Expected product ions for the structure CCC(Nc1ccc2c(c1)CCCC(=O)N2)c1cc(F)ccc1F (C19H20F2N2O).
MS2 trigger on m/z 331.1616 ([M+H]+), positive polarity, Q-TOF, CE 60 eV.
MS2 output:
strong (>30%): 121.0763 127.0357
medium (5-30%): 101.0197 108.0684 132.0808 133.0773 147.0923 159.0923
CCS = 181.8
